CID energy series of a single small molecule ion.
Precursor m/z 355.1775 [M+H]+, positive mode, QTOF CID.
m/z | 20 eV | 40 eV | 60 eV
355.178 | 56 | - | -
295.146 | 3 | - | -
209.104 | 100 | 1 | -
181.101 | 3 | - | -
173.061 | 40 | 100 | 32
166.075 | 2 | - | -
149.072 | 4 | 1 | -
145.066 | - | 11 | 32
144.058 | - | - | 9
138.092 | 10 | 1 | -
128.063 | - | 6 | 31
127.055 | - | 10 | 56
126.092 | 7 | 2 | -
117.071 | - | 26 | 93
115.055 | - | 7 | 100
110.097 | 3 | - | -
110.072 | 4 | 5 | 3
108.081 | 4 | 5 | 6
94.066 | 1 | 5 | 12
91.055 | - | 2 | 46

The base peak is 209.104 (C9H13N4O2+) when the collision energy is low and 115.055 (C9H7+) when it is high.
Determine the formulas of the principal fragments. 209.104 C9H13N4O2+; 173.061 C11H9O2+; 145.066 C10H9O+; 128.063 C10H8+; 127.055 C10H7+; 117.071 C9H9+; 115.055 C9H7+; 94.066 C6H8N+. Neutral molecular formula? C19H22N4O3. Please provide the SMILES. CCc1c(C(=O)N2CC(OC)C(c3cn(C)nn3)C2)oc2ccccc12.
